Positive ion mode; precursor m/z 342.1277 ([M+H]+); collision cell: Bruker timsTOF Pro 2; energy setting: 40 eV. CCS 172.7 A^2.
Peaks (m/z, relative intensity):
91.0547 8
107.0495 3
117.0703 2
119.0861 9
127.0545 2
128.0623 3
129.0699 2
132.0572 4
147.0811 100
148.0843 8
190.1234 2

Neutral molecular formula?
C18H19N3O2S
Which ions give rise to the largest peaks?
147.0811 C10H11O+, 119.0861 C9H11+, 91.0547 C7H7+
Which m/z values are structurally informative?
107.0495 = hydroxybenzyl; 91.0547 = benzyl/tropylium
Substructures:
tertiary amine, benzene ring, thiophene, pyrimidine
Proposed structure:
CN(CCc1ccc2c(c1)CCO2)Cc1nc2ccsc2c(=O)[nH]1
